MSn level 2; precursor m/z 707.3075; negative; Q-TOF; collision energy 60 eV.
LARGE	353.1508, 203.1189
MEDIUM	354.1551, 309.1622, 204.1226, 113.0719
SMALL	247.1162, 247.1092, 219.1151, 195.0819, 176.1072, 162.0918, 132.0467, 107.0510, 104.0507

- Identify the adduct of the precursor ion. [2M-H]-
- What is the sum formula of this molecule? C20H22N2O4
- Structure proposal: CC(C(=O)NCc1ccc(C(=O)O)cc1)N1CCOc2ccccc2C1
- Name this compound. 4-{[2-(2,3,4,5-tetrahydro-1,4-benzoxazepin-4-yl)propanamido]methyl}benzoic acid
